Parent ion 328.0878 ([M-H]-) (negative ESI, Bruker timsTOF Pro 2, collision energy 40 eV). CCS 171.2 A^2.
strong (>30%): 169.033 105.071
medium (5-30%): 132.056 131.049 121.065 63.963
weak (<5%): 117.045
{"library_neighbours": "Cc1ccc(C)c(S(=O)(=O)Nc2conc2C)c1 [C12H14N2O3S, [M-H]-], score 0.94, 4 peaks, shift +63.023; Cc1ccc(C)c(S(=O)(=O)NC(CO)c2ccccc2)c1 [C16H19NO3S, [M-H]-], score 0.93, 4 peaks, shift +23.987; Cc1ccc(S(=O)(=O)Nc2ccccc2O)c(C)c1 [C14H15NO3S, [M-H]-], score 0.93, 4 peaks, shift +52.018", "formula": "C15H15N5O2S", "fragments": "169.033 C8H9O2S-, 105.071 C8H9-, 63.963 O2S-", "smiles": "Cc1ccc(C)c(S(=O)(=O)Nc2ccccc2-n2cnnn2)c1", "name": "2,5-dimethyl-N-[2-(1H-1,2,3,4-tetrazol-1-yl)phenyl]benzene-1-sulfonamide"}
